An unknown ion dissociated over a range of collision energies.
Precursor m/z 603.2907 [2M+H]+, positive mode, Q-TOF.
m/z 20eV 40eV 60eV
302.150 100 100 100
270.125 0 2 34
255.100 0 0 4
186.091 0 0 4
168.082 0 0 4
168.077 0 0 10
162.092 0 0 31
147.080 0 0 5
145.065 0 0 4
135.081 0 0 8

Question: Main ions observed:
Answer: 302.150 C16H20N3O3+, 270.125 C15H16N3O2+, 168.077 C7H10N3O2+, 162.092 C10H12NO+
Question: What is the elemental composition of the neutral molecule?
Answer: C16H19N3O3
Question: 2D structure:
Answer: COCc1nc(O)cc(N2CCc3ccc(OC)cc3C2)n1
Question: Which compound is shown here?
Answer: 6-(7-methoxy-1,2,3,4-tetrahydroisoquinolin-2-yl)-2-(methoxymethyl)pyrimidin-4-ol
